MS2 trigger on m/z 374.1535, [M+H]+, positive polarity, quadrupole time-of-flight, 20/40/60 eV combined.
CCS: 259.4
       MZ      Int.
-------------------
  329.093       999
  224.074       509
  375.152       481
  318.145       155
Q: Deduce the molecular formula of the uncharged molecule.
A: C19H23N3O3S
Q: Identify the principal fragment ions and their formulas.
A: 329.093 C17H17N2O3S+; 224.074 C11H14NO2S+
Q: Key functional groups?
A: amide; sulfone; benzene ring; pyridine
Q: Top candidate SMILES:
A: CN(C)C(=O)c1ccc(N2CCc3ccc(S(C)(=O)=O)cc3CC2)nc1
